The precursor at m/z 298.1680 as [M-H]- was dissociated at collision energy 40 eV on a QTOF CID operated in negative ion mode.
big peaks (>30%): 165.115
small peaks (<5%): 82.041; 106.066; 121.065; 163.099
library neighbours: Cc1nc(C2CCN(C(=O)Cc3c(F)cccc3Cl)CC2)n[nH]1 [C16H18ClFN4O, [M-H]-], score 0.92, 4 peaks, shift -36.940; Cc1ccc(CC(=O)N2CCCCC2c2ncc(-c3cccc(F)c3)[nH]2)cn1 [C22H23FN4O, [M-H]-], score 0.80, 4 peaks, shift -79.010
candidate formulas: C16H21N5O (+2.2 ppm), C12H26FNO6 (+2.9 ppm), C12H27ClFN3O2 (-7.7 ppm), C13H25N5OS (-9.0 ppm), C10H26ClN5O3 (+9.6 ppm); 16 CHNOPSFCl formulas within 10 ppm
formula: C16H21N5O
fragments: 165.115 C8H13N4-, 82.041 C3H4N3-
smiles: Cc1nc(C2CCCCN2C(=O)c2cc[nH]c2C2CC2)n[nH]1
name: 1-(2-cyclopropyl-1H-pyrrole-3-carbonyl)-2-(5-methyl-1H-1,2,4-triazol-3-yl)piperidine
